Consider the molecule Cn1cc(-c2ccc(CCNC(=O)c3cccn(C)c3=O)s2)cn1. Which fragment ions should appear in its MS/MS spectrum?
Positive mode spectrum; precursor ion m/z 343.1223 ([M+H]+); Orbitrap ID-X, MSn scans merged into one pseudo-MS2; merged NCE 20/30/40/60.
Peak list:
53.0385/32
78.0337/20 C5H4N+
80.0494/20 C5H6N+
108.0443/25 C6H6NO+
136.0392/100 C7H6NO2+
149.0293/21
154.0497/36
191.0637/49 C10H11N2S+
